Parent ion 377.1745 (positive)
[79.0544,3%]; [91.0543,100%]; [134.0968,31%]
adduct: [M+H]+
candidate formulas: C19H25ClN4O2 (+1.6 ppm), C14H30FO8P (+2.6 ppm), C15H31F2O4PS (+6.2 ppm), C20H20N6O2 (+6.5 ppm), C15H20F4N6O (+10.0 ppm); 96 CHNOPSFCl formulas within 10 ppm
formula: C19H25ClN4O2
fragments: 134.0968 C9H12N+; 91.0543 C7H7+; 79.0544 C6H7+
diagnostic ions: 91.0543 = benzyl/tropylium
rdbe: 9
groups: amide, alcohol, tertiary amine, benzene ring, pyrazole, aryl chloride
smiles: CN(CC(=O)NC1CC(Cn2cc(Cl)cn2)CC1O)Cc1ccccc1
instrument: Bruker timsTOF Pro 2
collision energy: 40 eV
ccs: 186.9
